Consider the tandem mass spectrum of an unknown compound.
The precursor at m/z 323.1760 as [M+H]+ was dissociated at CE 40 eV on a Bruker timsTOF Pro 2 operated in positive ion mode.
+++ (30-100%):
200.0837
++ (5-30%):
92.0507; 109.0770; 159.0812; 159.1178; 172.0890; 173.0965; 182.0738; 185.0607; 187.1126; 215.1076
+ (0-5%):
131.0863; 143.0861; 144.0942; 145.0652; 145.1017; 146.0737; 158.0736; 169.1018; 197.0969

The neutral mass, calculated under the [M+H]+ assumption, is 323.1760 - 1.0073 = 322.1687 Da.
Note: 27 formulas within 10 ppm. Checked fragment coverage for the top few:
C20H22N2O2 +1.8 ppm, 100%
C10H20F2N8O2 +3.1 ppm, 99%
C15H23ClN6 +4.5 ppm, 100%
Fragment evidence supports C20H22N2O2 and C15H23ClN6 equally; accepted formula C20H22N2O2 at +1.8 ppm with RDBE 11.
Sub-formulas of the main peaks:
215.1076 C14H15O2+, loss of C6H8N2
200.0837 C13H12O2+, loss of C7H11N2
187.1126 C13H15O+, loss of C7H8N2O
172.0890 C12H12O+, loss of C8H11N2O
92.0507 C6H6N+, loss of C14H17NO2
Substructures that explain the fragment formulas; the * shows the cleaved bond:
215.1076 *C(=O)C1CC12CCOc1cc(C)c(C)cc12
187.1126 *C1CC12CCOc1cc(C)c(C)cc12
92.0507 *Cc1ccccn1
The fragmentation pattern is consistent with Cc1cc2c(cc1C)C1(CCO2)CC1C(=O)NCc1ccccn1, formula C20H22N2O2.
